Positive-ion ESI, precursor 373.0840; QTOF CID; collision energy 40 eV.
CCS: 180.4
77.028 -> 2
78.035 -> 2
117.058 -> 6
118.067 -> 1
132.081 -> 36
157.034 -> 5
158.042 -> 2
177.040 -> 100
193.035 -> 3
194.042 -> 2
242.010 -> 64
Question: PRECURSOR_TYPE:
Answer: [M+H]+
Question: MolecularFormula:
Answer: C16H15F3N2O3S
Question: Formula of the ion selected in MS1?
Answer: C16H16F3N2O3S+
Question: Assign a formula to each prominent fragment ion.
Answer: 242.010 C7H7F3NO3S+, 132.081 C9H10N+
Question: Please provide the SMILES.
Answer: Cc1cccc2c1CCN2S(=O)(=O)c1ccc(OCC(F)(F)F)nc1
